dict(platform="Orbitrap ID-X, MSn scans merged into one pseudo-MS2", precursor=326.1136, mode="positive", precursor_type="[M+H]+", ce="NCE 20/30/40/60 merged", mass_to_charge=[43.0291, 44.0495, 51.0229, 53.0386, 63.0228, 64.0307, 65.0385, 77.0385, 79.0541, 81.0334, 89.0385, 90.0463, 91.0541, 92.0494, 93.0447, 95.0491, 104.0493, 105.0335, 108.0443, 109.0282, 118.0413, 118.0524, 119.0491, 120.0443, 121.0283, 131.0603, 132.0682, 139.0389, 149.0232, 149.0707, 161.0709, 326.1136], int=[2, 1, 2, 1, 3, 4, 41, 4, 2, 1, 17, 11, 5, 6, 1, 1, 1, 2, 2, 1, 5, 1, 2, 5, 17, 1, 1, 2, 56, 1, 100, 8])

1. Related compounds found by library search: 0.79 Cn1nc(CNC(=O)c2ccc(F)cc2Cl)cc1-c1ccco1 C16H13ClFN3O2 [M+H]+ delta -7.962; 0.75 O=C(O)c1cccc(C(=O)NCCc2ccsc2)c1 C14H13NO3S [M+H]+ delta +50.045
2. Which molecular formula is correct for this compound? C17H15N3O4
3. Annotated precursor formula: C17H16N3O4+
4. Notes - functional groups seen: amide, benzene ring, furan, pyrazole
5. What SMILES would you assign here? c1ccoc1-c1cc(CNC(=O)c2ccc3c(c2)OCO3)nn1C
